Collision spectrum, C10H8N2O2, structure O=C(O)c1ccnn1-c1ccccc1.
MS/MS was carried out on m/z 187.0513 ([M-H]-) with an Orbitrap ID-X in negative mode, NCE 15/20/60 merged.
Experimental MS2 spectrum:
40.0188 6
116.0501 100
143.0610 23 C9H7N2-
